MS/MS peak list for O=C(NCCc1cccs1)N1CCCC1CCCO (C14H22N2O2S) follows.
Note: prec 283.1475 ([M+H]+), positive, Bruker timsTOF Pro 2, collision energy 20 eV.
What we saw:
111.0269 9
113.0966 29
114.0554 24
128.0536 13
130.1232 98
138.0919 11
156.1025 100
283.1482 54
CCS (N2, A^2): 163.9
